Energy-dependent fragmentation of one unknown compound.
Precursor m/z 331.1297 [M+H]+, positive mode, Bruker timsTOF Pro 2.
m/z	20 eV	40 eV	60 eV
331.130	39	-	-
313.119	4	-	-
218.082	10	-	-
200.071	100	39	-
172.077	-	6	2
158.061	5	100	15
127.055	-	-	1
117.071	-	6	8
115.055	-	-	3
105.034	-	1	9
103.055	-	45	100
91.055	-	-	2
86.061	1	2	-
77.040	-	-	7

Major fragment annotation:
200.071 C12H10NO2+; 158.061 C10H8NO+
Provide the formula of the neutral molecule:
C17H18N2O5
Annotation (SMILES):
O=C(O)C1COCCN1C(=O)CCc1ncc(-c2ccccc2)o1
